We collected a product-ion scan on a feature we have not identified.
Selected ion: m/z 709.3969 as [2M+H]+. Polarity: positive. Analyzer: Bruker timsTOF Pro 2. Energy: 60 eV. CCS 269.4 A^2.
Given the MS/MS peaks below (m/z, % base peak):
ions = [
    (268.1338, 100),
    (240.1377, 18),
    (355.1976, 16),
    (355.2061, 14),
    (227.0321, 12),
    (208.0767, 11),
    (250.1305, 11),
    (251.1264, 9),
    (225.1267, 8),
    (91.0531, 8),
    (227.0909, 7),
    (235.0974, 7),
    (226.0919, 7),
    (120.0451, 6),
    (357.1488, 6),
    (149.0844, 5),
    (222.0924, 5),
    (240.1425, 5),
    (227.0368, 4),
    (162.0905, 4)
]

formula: C21H26N2O3
groups: amide, tertiary amine, benzene ring, morpholine
name: 4-[(morpholin-4-yl)methyl]-N-(2-propoxyphenyl)benzamide
smiles: CCCOc1ccccc1NC(=O)c1ccc(CN2CCOCC2)cc1
